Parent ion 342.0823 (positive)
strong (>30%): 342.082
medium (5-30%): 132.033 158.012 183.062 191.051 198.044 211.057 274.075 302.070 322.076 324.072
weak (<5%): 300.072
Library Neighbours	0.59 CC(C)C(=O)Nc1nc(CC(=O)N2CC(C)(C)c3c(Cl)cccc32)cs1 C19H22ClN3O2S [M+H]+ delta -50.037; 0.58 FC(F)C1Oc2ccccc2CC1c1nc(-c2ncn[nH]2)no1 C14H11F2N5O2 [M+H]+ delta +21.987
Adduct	[M+H]+
Formula	C15H14ClF2N3O2
Precursor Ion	C15H15ClF2N3O2+
Fragments	322.076 C15H14ClFN3O2+; 183.062 C10H9F2O+; 132.033 C4H7ClN3+
Neutral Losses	FH (hydrogen fluoride) to 322.076
Groups	amide; benzene ring; pyrazole; aryl chloride
Smiles	C1C(C(=O)Nc2nn(C)cc2Cl)C1c1ccc(OC(F)F)cc1
Instrument	Bruker timsTOF Pro 2
Collision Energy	20 eV
Ccs	183.3
